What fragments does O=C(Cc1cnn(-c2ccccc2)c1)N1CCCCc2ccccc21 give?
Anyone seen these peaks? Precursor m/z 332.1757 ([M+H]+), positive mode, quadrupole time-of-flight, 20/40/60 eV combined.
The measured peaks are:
{"msms": [[77.039, 66], [103.055, 27], [104.051, 43], [106.066, 121], [117.058, 43], [118.064, 36], [128.050, 99], [130.066, 141], [132.045, 185], [148.113, 97], [156.071, 29], [157.077, 554], [185.072, 56], [332.177, 999]]}
